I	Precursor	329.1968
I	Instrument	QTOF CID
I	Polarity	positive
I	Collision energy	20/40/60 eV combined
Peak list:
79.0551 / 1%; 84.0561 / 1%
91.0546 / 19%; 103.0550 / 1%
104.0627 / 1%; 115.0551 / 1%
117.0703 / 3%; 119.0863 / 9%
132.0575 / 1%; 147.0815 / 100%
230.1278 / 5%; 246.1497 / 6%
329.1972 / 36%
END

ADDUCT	[M+H]+
CANDIDATE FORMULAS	C18H24N4O2 (-1.2 ppm), C11H24N10S (-3.3 ppm), C12H30Cl2N6 (-4.2 ppm), C16H29N2O3P (-6.3 ppm); 29 CHNOPSFCl formulas within 10 ppm
FORMULA	C18H24N4O2
PRECURSOR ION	C18H25N4O2+
FRAGMENTS	147.0815 C10H11O+, 119.0863 C9H11+, 91.0546 C7H7+
RDBE	9
SMILES	COC1CC(c2nncn2C)N(C(=O)c2ccc(C(C)C)cc2)C1
NAME	3-[(2S,4R)-4-methoxy-1-[4-(propan-2-yl)benzoyl]pyrrolidin-2-yl]-4-methyl-4H-1,2,4-triazole
